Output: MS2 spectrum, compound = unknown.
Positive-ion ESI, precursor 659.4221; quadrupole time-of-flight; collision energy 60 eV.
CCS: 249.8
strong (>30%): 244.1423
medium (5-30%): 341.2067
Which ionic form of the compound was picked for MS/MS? [2M+Na]+
Monoisotopic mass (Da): 318.2168
Give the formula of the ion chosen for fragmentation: C32H52N12NaO2+
Which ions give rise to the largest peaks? 341.2067 C16H26N6NaO+; 244.1423 C12H19N3NaO+
The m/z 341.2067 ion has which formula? C16H26N6NaO+
What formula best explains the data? C16H26N6O
Q: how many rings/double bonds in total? 7
Identify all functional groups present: alcohol, tertiary amine, piperidine, imidazole
Structure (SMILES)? CC(C)n1ccnc1CN1CCCC(O)(Cc2nncn2C)C1
